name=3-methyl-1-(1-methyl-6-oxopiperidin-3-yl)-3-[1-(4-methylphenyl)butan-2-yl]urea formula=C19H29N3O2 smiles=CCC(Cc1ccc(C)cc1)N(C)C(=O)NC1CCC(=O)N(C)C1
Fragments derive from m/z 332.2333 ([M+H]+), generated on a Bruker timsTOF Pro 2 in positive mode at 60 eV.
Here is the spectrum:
77.0386 (10), 79.0539 (12), 103.0542 (11), 105.0700 (100)
Collision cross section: 176.1
